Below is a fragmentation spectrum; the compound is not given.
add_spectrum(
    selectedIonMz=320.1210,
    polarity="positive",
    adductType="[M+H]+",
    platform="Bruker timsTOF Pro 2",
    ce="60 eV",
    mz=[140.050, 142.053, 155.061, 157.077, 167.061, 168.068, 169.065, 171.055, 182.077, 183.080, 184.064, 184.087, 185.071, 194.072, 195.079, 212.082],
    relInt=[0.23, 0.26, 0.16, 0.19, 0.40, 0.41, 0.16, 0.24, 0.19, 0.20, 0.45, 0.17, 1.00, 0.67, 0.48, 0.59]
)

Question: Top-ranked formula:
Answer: C16H15F2N3O2
Question: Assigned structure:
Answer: CC1CN(c2c(C#N)cnc3ccc(OC(F)F)cc23)CCO1
